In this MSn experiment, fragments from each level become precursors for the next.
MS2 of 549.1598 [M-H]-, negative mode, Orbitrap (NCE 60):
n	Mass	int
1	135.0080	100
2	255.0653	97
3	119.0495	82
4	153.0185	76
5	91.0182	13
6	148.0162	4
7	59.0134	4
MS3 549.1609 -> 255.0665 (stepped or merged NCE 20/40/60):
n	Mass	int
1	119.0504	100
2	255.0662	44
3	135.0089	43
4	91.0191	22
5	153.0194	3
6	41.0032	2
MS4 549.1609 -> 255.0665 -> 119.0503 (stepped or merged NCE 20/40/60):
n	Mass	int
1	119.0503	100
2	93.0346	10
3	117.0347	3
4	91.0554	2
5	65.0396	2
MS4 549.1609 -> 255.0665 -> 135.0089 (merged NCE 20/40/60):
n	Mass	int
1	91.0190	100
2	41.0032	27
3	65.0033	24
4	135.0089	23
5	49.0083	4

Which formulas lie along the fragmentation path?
C26H29O13- -(C11H18O9)-> C15H11O4- -(C7H4O3)-> C8H7O-
C26H29O13- -(C11H18O9)-> C15H11O4- -(C8H8O)-> C7H3O3-
formula	C26H30O13
np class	Shikimates and Phenylpropanoids; Flavonoids
name	Liquiritin apioside
smiles	C1(c2ccc(OC3OC(CO)C(O)C(O)C3OC3OCC(O)(CO)C3O)cc2)CC(=O)c2ccc(O)cc2O1
main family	Fabaceae
